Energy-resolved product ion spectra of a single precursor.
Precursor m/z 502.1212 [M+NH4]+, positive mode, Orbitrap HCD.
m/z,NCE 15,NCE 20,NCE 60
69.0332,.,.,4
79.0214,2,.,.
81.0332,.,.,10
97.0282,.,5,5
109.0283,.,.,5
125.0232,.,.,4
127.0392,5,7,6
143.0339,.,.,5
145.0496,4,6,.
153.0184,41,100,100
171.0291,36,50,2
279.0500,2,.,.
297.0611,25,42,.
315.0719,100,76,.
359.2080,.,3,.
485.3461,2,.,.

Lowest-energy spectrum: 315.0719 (C13H15O9+) on top. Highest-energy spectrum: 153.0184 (C7H5O4+) on top.
fragments: 315.0719 C13H15O9+; 297.0611 C13H13O8+; 171.0291 C7H7O5+; 153.0184 C7H5O4+
formula: C20H20O14
smiles: O=C(OCC1OC(OC(=O)c2cc(O)c(O)c(O)c2)C(O)C(O)C1O)c1cc(O)c(O)c(O)c1
reported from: Phyllanthus emblica, Terminalia chebula, Vachellia tortilis, Vachellia nilotica and 4 more
